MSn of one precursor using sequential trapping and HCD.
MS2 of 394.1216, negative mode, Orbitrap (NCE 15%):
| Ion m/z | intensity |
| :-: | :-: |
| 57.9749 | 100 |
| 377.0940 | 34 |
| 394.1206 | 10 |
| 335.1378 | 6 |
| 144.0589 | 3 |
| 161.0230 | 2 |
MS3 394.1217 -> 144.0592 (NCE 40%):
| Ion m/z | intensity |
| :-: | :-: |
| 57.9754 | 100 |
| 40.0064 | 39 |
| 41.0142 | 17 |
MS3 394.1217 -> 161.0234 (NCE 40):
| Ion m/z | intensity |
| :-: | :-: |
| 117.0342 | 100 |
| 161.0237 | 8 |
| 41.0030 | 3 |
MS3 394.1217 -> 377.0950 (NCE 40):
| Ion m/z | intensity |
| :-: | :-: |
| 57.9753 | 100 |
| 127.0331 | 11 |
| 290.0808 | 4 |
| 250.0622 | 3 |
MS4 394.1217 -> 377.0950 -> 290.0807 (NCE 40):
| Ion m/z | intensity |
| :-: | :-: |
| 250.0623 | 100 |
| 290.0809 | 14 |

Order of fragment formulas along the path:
C21H20N3O3S- -(C16H10O3)-> C5H10N3S-
C21H20N3O3S- -(C12H15N3S)-> C9H5O3-
C21H20N3O3S- -(H3N)-> C21H17N2O3S- -(C3H5NS)-> C18H12NO3-
adduct: [M-H]-
formula: C21H21N3O3S
smiles: CCC(CC(c1ccccc1)c1c(O)c2ccccc2oc1=O)=NNC(N)=S
